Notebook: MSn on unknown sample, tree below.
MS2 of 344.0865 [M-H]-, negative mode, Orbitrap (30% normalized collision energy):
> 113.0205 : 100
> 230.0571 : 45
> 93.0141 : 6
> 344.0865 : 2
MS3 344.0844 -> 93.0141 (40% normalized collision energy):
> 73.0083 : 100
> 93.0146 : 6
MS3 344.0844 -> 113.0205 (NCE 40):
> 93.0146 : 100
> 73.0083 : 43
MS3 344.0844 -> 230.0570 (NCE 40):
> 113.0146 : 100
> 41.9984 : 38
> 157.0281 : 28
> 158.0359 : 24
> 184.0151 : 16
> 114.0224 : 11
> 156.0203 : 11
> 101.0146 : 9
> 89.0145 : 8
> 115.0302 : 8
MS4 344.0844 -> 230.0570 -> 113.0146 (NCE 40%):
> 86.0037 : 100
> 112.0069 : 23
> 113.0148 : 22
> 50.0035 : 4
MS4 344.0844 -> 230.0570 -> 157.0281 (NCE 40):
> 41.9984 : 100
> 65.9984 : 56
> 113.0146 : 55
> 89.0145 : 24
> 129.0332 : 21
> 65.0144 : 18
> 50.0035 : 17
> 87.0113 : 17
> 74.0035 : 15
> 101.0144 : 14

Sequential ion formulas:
C17H12F2N3O3- -(C11H10FN3O3)-> C6H2F-
C17H12F2N3O3- -(C11H9N3O3)-> C6H3F2-
C17H12F2N3O3- -(C6H4F2)-> C11H8N3O3- -(C4H7NO3)-> C7HN2-
C17H12F2N3O3- -(C6H4F2)-> C11H8N3O3- -(C3H5O2)-> C8H3N3O-
FORMULA: C17H13F2N3O3
SMILES: CCOC(=O)c1cnn2ccc(NC(=O)c3c(F)cccc3F)cc12
